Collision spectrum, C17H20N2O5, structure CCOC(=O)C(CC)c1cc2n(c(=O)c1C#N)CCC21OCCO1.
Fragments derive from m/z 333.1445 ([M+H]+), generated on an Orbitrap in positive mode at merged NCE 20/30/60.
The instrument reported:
m/z       height
259.1078  1000
333.1442  575
231.0766  380
177.0658  184
205.0608  123
159.0552  105
150.0548  89
131.0603  69
99.0439   45
148.0392  45
305.1134  34
132.0443  32
